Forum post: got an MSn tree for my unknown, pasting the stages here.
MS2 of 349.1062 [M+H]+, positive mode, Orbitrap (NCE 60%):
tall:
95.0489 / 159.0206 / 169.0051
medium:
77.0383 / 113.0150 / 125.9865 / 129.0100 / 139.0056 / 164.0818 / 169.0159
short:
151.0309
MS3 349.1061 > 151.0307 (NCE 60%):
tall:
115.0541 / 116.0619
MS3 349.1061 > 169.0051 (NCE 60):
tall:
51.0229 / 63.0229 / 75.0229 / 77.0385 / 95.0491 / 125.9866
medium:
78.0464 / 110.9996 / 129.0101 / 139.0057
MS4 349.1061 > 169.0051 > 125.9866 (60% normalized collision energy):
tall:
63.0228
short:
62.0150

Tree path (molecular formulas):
C16H18ClN4O3+ -(C8H12N4O)-> C8H6ClO2+ -(C2H3O)-> C6H3ClO+
Suggest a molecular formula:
C16H17ClN4O3
Proposed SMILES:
COc1cc(C(=O)NC2CCN(c3cc(=O)[nH]cn3)C2)ccc1Cl
